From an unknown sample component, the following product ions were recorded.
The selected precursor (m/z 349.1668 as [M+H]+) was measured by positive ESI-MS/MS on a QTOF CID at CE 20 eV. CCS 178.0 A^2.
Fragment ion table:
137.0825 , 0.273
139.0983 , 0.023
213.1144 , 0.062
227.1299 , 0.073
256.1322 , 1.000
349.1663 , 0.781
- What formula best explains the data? C20H20N4O2
- Connectivity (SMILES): Cc1nnc2n1CCN(C(=O)C(Oc1ccccc1)c1ccccc1)C2
